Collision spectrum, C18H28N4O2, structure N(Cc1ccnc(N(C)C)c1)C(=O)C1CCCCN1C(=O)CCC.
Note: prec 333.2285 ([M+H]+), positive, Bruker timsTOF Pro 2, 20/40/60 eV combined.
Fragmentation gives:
Ion m/z, Rel. Int., label
84.0809, 100, C5H10N+
136.0949, 4, 
150.1029, 4, C8H12N3+
151.1101, 2, 
152.1185, 6, C8H14N3+
154.1232, 34, C9H16NO+
182.1182, 60, C10H16NO2+
263.1867, 3, C14H23N4O+
333.2292, 22, C18H29N4O2+
CCS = 182.8
